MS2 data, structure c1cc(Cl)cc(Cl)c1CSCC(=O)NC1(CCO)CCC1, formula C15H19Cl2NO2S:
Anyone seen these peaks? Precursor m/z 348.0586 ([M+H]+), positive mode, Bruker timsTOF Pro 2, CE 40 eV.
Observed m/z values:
strong (>30%): 158.977 [C7H5Cl2+]
medium (5-30%): 79.054 [C6H7+] 81.070 [C6H9+]
weak (<5%): 77.038 [C6H5+]
CCS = 169.6
